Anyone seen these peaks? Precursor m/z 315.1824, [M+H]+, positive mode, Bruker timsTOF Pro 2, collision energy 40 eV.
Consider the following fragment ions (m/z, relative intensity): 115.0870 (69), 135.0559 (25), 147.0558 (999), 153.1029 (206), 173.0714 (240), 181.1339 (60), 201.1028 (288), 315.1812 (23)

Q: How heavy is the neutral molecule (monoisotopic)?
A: 314.1743
Q: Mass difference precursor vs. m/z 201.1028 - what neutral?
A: C5H10N2O
Q: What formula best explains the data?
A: C17H22N4O2
Q: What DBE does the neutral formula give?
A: 9
Q: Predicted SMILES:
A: CCN1CCN(C2CCN(c3nc4ccccc4o3)CC2)C1=O
